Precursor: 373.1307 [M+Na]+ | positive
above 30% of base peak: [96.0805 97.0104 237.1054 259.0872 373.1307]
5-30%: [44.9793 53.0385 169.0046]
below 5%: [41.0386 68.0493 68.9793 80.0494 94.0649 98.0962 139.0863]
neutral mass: 350.1413
formula: C16H22N4O3S
fragments: 259.0872 C12H16N2NaOS+, 237.1054 C12H17N2OS+, 97.0104 C5H5S+, 96.0805 C6H10N+, 53.0385 C4H5+
smiles: COCc1noc(C2CCCCN2CC(=O)NCc2cccs2)n1
instrument: Orbitrap ID-X, MSn scans merged into one pseudo-MS2
collision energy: NCE 20/30/40/60 merged
